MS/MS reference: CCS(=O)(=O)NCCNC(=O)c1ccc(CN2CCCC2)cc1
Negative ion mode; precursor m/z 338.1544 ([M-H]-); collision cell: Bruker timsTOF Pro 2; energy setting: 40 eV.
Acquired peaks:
61.9715;2 78.9746;7 79.9816;44
108.0130;100 246.1612;26
